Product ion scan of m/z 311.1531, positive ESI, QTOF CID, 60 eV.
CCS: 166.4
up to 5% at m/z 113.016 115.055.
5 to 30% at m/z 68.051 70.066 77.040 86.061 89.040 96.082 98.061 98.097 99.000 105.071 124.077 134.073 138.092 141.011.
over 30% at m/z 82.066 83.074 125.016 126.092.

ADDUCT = [M+H]+
CANDIDATE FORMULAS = C12H16F2N8 (-2.5 ppm), C16H23ClN2O2 (+3.3 ppm), C11H24Cl2N6 (+6.0 ppm); 32 CHNOPSFCl formulas within 10 ppm
FORMULA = C16H23ClN2O2
FRAGMENTS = 126.092 C7H12NO+, 125.016 C7H6Cl+, 96.082 C6H10N+, 83.074 C5H9N+, 82.066 C5H8N+
GROUPS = amide, secondary amine, benzene ring, pyrrolidine, aryl chloride
SMILES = CNCC1CCN(C(=O)C(C)Oc2ccc(Cl)cc2C)C1
NAME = 2-(4-chloro-2-methylphenoxy)-1-{3-[(methylamino)methyl]pyrrolidin-1-yl}propan-1-one
